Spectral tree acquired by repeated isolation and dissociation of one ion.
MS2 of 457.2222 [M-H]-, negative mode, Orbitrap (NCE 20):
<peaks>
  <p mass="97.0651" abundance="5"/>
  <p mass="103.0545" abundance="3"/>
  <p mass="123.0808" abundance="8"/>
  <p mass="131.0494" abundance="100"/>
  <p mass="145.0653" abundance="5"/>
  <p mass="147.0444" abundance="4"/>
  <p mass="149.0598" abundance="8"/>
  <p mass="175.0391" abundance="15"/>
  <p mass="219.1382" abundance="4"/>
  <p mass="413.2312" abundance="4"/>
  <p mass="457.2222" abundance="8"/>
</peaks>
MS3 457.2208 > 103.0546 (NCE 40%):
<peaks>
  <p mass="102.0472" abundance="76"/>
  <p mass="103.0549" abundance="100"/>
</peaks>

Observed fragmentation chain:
C26H33O7- -(C18H26O7)-> C8H7-
formula: C26H34O7
smiles: COC1C(OC(=O)C=CC=CC=CC=CC(=O)O)CCC2(CO2)C1C1(C)OC1CC=C(C)C
name: fumagillin
